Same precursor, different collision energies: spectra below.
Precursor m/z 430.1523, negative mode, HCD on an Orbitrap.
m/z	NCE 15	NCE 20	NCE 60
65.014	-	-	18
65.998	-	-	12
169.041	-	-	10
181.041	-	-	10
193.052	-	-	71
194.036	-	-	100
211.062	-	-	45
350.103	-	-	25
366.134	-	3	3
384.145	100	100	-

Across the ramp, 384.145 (C22H18N5O2-) is the base peak at the low end and 194.036 (C11H4N3O-) at the high end.
1. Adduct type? [M+HCOO]-
2. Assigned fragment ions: 384.145 C22H18N5O2-, 350.103 C21H12N5O-, 211.062 C11H7N4O-, 194.036 C11H4N3O-, 193.052 C11H5N4-, 181.041 C11H5N2O-, 65.014 C3HN2-
3. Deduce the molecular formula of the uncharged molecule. C22H19N5O2
4. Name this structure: Acumapimod
5. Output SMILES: Cc1ccc(C(=O)NC2CC2)cc1-n1ncc(C(=O)c2cccc(C#N)c2)c1N
